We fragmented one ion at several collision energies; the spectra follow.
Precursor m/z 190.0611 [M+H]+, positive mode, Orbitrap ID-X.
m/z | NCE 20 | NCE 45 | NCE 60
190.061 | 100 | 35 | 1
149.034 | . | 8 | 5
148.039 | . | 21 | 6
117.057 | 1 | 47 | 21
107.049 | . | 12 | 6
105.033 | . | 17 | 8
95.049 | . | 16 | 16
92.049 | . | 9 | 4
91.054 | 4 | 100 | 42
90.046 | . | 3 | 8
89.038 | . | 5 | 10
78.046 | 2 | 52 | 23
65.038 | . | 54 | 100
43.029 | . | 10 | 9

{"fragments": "107.049 C7H7O+; 105.033 C7H5O+; 95.049 C6H7O+; 78.046 C6H6+", "formula": "C9H7N3O2", "smiles": "OC(=O)c1ccc(-n2ccnn2)cc1"}
